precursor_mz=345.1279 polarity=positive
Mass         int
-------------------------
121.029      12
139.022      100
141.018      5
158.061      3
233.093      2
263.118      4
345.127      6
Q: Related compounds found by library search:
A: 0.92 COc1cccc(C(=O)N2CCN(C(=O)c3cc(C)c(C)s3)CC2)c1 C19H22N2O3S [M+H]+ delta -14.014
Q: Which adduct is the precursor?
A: [M+H]+
Q: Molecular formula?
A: C18H20N2O3S
Q: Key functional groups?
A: amide; phenol; benzene ring; piperazine; thiophene
Q: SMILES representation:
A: CCc1ccc(C(=O)N2CCN(C(=O)c3cccc(O)c3)CC2)s1
Q: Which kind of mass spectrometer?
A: Bruker timsTOF Pro 2
Q: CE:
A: 20 eV
Q: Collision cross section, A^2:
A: 186.2
